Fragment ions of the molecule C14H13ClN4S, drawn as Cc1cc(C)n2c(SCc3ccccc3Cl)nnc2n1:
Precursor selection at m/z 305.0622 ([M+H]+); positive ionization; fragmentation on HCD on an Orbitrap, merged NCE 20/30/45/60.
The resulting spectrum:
minor (below 5%): 89.0385 [C7H5+],269.0857 [C14H13N4S+]. moderate (5-30%): 44.9793 [CHS+],134.0713,156.9872 [C7H6ClS+],180.0464 [C7H8N4S+]. major (above 30% of base peak): 125.0151 [C7H6Cl+],305.0623 [C14H14ClN4S+].
